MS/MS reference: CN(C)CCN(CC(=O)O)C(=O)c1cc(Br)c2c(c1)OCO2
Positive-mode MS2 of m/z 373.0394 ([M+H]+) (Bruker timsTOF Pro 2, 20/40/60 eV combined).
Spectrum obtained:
Large (>30%) | 226.934 [C8H4BrO3+], 327.982 [C12H11BrNO5+]
Medium (5-30%) | 142.950 [C5H4Br+], 198.940 [C7H4BrO2+], 373.040 [C14H18BrN2O5+]
